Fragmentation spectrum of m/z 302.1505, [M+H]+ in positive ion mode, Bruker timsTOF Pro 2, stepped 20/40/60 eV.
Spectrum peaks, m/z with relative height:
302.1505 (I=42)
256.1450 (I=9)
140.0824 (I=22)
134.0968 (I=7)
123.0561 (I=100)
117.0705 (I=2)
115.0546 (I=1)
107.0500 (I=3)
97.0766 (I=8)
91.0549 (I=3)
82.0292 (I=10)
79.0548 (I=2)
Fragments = 256.1450 C15H18N3O+; 140.0824 C6H10N3O+; 134.0968 C9H12N+; 123.0561 C6H7N2O+; 97.0766 C5H9N2+; 91.0549 C7H7+; 82.0292 C4H4NO+
Formula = C16H19N3O3
Rdbe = 9
Groups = carboxylic acid; amide; benzene ring; pyrazole
Smiles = CCC(NC(=O)c1cn(C)nc1C)(C(=O)O)c1ccccc1
Name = 2-[(1,3-dimethyl-1H-pyrazol-4-yl)formamido]-2-phenylbutanoic acid
